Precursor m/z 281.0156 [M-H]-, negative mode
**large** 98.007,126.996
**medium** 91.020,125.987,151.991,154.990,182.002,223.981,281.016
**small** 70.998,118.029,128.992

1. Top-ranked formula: C12H11ClN2O2S
2. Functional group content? amide, phenol, benzene ring, thiazole, aryl chloride
3. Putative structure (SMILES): Cc1csc(CNC(=O)c2cc(Cl)ccc2O)n1
4. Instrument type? Bruker timsTOF Pro 2
5. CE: 40 eV
6. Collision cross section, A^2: 163.8
